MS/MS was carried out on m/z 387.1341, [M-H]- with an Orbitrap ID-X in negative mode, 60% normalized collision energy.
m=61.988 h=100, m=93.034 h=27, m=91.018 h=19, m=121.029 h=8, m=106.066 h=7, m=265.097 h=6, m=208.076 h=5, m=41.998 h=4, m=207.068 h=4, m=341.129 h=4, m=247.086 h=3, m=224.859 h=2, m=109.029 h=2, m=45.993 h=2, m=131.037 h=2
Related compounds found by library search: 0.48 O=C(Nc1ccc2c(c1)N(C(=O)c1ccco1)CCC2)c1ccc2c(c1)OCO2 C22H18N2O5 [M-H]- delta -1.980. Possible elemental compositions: C18H29ClN2OS2 (+1.0 ppm), C23H20N2O4 (-2.4 ppm), C13H29N2O7PS (-5.0 ppm); 65 CHNOPSFCl formulas within 5 ppm. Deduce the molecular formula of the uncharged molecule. C23H20N2O4. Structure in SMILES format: Cc1ccc(C(=O)N(C)c2ccccc2)cc1NC(=O)c1ccc2c(c1)OCO2.
